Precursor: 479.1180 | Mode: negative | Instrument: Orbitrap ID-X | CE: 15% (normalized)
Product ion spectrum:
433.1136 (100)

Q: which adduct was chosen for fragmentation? [M+HCOO]-
Determine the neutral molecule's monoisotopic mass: 434.1209
Possible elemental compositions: C16H31ClO7S2 (-0.4 ppm), C10H21ClF6N8S (-1.1 ppm), C15H27ClO12 (+1.6 ppm), C22H21ClF2N2O3 (-2.5 ppm); 138 CHNOPSFCl formulas within 5 ppm
MolecularFormula: C22H21ClF2N2O3
What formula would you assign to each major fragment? 433.1136 C22H20ClF2N2O3-
Best-matching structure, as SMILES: O=C1C(NC(=O)C2(c3ccc(F)cc3)CCOCC2)CCN1c1ccc(Cl)c(F)c1
